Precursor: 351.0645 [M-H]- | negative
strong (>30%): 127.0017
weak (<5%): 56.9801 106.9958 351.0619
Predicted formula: C16H17FN2O2S2. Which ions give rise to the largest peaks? 127.0017 C6H4FS-. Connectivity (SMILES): CC(=O)c1sc(NC(=O)CCCSc2ccc(F)cc2)nc1C. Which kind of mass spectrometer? Orbitrap ID-X, MSn scans merged into one pseudo-MS2. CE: NCE 15/20/30/40/60 merged.
